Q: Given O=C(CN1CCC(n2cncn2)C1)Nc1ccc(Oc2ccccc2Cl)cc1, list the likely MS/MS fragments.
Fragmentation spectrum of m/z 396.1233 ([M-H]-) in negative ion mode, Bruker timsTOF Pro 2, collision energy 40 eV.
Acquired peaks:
Major, >30%	68.0263, 327.0919, 134.0250
Moderate, 5-30%	218.0382, 258.0314, 275.0596, 396.1248
Minor, <5%	106.0301
